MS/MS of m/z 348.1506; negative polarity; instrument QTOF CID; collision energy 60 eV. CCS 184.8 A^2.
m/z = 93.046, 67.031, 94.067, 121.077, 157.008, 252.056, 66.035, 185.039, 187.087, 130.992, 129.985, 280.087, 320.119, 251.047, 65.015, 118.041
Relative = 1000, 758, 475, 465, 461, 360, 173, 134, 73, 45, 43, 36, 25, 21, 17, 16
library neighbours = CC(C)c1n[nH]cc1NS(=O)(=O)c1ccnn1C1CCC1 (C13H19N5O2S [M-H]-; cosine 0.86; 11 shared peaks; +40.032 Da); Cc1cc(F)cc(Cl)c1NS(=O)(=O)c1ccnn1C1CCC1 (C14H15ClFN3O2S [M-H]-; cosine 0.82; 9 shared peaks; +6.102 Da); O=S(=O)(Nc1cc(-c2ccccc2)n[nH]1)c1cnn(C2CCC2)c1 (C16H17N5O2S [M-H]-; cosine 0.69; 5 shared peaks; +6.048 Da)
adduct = [M-H]-
formula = C16H23N5O2S
smiles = C1CCC(n2ncc(NS(=O)(=O)c3ccnn3C3CCC3)c2C)C1
